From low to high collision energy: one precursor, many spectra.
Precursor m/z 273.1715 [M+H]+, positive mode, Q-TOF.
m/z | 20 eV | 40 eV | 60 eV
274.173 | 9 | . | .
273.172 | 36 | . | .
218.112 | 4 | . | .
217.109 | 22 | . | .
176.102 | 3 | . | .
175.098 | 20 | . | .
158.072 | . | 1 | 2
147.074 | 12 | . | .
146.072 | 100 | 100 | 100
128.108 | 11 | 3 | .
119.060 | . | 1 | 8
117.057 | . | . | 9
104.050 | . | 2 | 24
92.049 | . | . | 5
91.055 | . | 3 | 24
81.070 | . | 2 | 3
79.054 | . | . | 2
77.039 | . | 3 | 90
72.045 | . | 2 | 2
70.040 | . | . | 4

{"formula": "C15H20N4O", "smiles": "CC1(C)CC(NCc2nncn2-c2ccccc2)CO1"}
